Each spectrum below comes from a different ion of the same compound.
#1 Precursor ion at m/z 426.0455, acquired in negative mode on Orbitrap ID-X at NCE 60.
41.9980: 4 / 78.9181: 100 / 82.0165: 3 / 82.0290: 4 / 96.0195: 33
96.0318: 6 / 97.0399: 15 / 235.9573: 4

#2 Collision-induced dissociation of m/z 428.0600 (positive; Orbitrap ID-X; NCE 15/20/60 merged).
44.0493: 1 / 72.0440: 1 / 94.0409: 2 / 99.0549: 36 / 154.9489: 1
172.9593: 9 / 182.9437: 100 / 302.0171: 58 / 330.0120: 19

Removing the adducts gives 427.0528 from 426.0455 as [M-H]-; 427.0527 from 428.0600 as [M+H]+.
{"formula": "C20H18BrN3O3", "fragments": "from the [M-H]- precursor, 41.9980 CNO-", "smiles": "Cc1cc(NC(=O)C(Cc2ccccc2)NC(=O)c2cccc(Br)c2)no1"}
